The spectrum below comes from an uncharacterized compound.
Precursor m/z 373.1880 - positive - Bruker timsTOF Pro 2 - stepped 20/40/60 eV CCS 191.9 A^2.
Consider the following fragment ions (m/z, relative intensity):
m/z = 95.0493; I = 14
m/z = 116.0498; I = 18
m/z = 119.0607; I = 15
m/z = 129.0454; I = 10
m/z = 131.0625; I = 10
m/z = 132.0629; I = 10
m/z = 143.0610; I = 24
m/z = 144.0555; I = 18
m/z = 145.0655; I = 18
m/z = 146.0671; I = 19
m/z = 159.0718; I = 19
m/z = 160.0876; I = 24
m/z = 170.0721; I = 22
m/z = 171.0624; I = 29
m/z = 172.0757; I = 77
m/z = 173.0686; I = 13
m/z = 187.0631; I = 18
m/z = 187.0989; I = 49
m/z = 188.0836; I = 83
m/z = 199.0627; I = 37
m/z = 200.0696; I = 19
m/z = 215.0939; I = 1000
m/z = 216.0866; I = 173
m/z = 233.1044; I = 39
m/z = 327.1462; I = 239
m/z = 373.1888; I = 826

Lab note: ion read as [M+H]+, so M = 373.1880 - 1.0073 = 372.1807 Da.
70 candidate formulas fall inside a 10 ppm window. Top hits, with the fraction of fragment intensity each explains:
C16H25FN4O5 -0.5 ppm, 92%
C19H24N4O4 +2.6 ppm, 99%
C17H21FN8O -4.1 ppm, 100%
C19H24F4N2O -4.7 ppm, 99%
Result: C19H24N4O4 (+2.6 ppm, RDBE 10). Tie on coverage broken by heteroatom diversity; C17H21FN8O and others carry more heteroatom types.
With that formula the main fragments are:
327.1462 C17H19N4O3+, loss of ethanol (C2H6O)
233.1044 C11H13N4O2+, loss of C8H12O2
215.0939 C11H11N4O+, loss of C8H14O3
199.0627 C10H7N4O+, loss of C9H18O3
188.0836 C10H10N3O+, loss of C9H15NO3
187.0989 C10H11N4+, loss of C9H14O4
Record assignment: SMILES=CCOC(=O)C1CCC(NC(=O)c2cc(C3CC3)nc3c2c(=O)[nH]n3C)C1; formula=C19H24N4O4
